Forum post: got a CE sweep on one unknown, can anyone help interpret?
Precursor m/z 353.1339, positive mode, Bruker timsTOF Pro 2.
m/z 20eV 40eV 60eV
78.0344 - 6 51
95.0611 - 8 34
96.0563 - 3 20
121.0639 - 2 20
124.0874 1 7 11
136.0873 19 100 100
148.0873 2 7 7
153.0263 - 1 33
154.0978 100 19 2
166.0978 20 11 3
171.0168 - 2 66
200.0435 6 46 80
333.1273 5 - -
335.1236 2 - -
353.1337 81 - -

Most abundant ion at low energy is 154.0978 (C7H12N3O+); at high energy it is 136.0873 (C7H10N3+).
adduct: [M+H]+
fragments: 200.0435 C8H5F3N3+; 171.0168 C7H2F3N2+; 166.0978 C8H12N3O+; 154.0978 C7H12N3O+; 153.0263 C7H3F2N2+; 136.0873 C7H10N3+; 124.0874 C6H10N3+
formula: C15H15F3N6O
smiles: Cc1nnc(C2OCCC2CNc2ccc(C(F)(F)F)c(C#N)n2)[nH]1
